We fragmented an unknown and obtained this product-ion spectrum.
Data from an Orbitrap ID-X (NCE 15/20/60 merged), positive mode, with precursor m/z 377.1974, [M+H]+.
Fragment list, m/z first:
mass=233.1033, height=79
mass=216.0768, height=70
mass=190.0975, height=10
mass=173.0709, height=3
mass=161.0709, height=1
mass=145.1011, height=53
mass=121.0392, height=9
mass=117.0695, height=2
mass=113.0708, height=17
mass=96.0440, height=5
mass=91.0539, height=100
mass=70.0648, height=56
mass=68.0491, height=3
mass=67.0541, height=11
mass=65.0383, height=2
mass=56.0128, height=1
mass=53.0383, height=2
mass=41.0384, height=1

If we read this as [M+H]+, the neutral should be 377.1974 - 1.0073 = 376.1901 Da.
Even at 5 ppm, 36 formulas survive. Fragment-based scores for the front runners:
C13H26FN8O2P +0.2 ppm, 99%
C14H26ClFN8O -0.2 ppm, 97%
C22H24N4O2 +0.5 ppm, 100%
C19H25FN4O3 -2.5 ppm, 100%
C12H25FN10OS -4.3 ppm, 99%
Equal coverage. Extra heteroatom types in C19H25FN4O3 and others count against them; C22H24N4O2 stands (+0.5 ppm, RDBE 13).
Sub-formulas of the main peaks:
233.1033 C11H13N4O2+, loss of C11H12
216.0768 C11H10N3O2+, loss of C11H15N
145.1011 C11H13+, loss of C11H12N4O2
91.0539 C7H7+, loss of C15H18N4O2; benzyl/tropylium
70.0648 C4H8N+, loss of C18H17N3O2; pyrrolinium (proline/pyrrolidine immonium)
Formula C22H24N4O2 - structure N#Cc1ccc(OC2CCN(C(=O)NC(c3ccccc3)C3CCC3)C2)nc1.
